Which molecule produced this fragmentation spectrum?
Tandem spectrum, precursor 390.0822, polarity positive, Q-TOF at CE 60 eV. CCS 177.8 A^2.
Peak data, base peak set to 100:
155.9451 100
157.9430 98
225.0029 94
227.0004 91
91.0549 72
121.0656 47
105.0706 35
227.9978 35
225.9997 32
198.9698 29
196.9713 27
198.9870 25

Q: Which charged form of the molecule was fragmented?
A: [M+H]+
Q: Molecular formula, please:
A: C18H20BrN3O2
Q: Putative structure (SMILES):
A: COC(C(=O)N1CCN(c2ccc(Br)cn2)CC1)c1ccccc1
